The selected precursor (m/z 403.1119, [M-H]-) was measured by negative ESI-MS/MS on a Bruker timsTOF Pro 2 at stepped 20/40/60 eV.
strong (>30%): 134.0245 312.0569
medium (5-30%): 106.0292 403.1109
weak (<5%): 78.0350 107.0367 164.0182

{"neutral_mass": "404.1195", "formula": "C23H20N2O3S", "rdbe": "15", "smiles": "c1(OCc2ccccc2)ccc(NC(=O)CN2C(=O)CSc3ccccc32)cc1"}
